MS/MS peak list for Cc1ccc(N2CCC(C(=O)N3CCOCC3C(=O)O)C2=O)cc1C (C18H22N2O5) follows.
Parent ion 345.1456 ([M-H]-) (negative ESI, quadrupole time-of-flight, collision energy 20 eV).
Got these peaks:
LARGE [over 30%] at m/z 130.051 / 188.108 / 301.156.
MEDIUM [5 to 30%] at m/z 345.144.
SMALL [up to 5%] at m/z 160.113.
Collision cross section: 194.0
